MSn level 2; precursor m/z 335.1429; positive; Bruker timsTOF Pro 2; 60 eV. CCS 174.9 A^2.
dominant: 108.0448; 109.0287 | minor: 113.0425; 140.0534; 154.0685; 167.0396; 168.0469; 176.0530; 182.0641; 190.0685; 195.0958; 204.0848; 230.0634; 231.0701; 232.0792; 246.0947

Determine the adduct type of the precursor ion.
[M+H]+
Anyone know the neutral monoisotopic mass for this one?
334.1351
Molecular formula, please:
C17H22N2O3S
Formula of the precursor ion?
C17H23N2O3S+
Structure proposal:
Cc1ccc(C(=O)N2CCOC(c3nc(C(C)(C)C)cs3)C2)o1
